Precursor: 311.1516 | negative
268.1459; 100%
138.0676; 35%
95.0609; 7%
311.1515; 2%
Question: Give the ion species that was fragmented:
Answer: [M-H]-
Question: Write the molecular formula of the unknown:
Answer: C17H20N4O2
Question: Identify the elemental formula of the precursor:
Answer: C17H19N4O2-
Question: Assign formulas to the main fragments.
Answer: 268.1459 C16H18N3O-, 138.0676 C6H8N3O-, 95.0609 C5H7N2-
Question: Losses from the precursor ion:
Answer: CHNO (isocyanic acid) to 268.1459
Question: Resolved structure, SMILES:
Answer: [nH]1nc(CC)cc1C(=O)N1CCC(C(N)=O)(c2ccccc2)C1
Question: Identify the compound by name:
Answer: 1-(3-ethyl-1H-pyrazole-5-carbonyl)-3-phenylpyrrolidine-3-carboxamide
Question: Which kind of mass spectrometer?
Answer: Bruker timsTOF Pro 2
Question: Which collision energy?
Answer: 20/40/60 eV combined
Question: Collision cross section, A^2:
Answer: 179.0
